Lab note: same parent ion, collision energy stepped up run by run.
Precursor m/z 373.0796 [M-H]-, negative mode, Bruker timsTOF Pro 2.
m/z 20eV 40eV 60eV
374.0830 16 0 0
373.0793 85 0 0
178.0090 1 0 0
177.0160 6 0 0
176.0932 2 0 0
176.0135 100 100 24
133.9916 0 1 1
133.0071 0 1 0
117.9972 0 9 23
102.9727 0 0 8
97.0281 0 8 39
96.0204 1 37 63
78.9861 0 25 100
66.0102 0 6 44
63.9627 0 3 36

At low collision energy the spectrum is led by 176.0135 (C4H6N3O3S-); at high energy, 78.9861 (CH3O2S-) takes over.
{"fragments": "176.0135 C4H6N3O3S-; 96.0204 C3H2N3O-; 78.9861 CH3O2S-; 66.0102 C2N3-; 63.9627 O2S-", "formula": "C14H16F2N4O4S", "smiles": "O=S(C)(=O)Cc1noc(NC(=O)NCC(C)c2ccc(F)cc2F)n1", "name": "1-[2-(2,4-difluorophenyl)propyl]-3-[3-(methanesulfonylmethyl)-1,2,4-oxadiazol-5-yl]urea"}
